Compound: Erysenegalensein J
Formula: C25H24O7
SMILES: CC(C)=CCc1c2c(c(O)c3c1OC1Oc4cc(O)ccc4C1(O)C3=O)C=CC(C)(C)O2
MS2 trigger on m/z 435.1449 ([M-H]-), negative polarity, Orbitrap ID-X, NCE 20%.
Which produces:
strong (>30%): 417.1324 [C25H21O6-] 435.1431 [C25H23O7-]
medium (5-30%): 44.9978 [CHO2-] 285.1120 [C17H17O4-] 391.1532 [C24H23O5-] 407.1485 [C24H23O6-]
weak (<5%): 299.1277 [C18H19O4-] 389.1376 [C24H21O5-]
